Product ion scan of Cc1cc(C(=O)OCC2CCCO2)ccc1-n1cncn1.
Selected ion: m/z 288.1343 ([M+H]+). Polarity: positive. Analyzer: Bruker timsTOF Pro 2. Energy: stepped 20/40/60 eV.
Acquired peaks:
mass/charge	Intensity	Ion
288.135	0.96	C15H18N3O3+
204.078	1.00	C10H10N3O2+
160.087	0.03	C9H10N3+
135.045	0.06	C8H7O2+
133.077	0.09
131.061	0.05
118.065	0.04
118.053	0.03
116.050	0.03
107.050	0.11	C7H7O+
106.065	0.04
91.055	0.05	C7H7+
89.039	0.03	C7H5+
79.054	0.06	C6H7+
77.039	0.11	C6H5+
70.040	0.03	C2H4N3+
CCS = 180.5
